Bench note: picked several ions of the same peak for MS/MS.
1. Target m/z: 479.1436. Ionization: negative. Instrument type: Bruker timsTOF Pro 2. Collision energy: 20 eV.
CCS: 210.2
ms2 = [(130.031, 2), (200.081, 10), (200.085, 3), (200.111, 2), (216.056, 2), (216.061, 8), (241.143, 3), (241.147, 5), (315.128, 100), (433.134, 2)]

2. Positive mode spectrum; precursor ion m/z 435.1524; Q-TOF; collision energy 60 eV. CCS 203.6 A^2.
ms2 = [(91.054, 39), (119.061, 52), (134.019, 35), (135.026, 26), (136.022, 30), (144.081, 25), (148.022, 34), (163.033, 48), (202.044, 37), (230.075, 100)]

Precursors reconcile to 434.1454 from 479.1436 as [M+HCOO]-, 434.1451 from 435.1524 as [M+H]+.
formula: C20H26N4O3S2
fragments: from the [M+HCOO]- precursor, 315.128 C16H19N4OS-; 216.061 C11H10N3S-
smiles: C1CC1c1nc(SCC(=O)N(CCC)C2CCS(=O)(=O)C2)nn1-c1ccccc1
